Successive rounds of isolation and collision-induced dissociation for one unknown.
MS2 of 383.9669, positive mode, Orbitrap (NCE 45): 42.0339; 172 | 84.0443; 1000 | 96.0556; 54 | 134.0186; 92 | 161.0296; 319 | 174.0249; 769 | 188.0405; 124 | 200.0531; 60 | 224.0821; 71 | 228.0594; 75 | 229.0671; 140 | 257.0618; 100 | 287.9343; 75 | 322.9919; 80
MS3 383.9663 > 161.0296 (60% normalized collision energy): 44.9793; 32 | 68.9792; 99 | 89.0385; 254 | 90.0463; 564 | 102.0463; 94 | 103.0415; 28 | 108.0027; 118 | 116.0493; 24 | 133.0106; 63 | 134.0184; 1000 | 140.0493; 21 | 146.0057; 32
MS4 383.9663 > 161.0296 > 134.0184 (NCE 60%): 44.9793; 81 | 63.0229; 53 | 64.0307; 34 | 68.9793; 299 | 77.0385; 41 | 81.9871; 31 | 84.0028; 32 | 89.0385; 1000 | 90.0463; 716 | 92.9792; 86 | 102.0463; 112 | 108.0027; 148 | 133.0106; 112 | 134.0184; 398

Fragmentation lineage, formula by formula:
C13H11IN3OS+ -(C4H4IN2O)-> C9H7NS+ -(CHN)-> C8H6S+
adduct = [M+H]+
formula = C13H10IN3OS
class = Organoheterocyclic compounds > Azoles > Thiazoles
smiles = CC1=NN(c2nc(-c3ccc(I)cc3)cs2)C(=O)C1
